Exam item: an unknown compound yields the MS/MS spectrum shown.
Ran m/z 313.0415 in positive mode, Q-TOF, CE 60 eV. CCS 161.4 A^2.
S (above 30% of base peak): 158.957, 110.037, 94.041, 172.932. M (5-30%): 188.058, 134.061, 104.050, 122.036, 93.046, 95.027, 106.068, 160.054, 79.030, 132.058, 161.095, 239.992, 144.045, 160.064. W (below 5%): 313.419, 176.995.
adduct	[M+H]+
neutral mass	312.0334
formula	C10H13BrN6O
smiles	CN(C)C(=O)c1cn[nH]c1NCc1[nH]ncc1Br
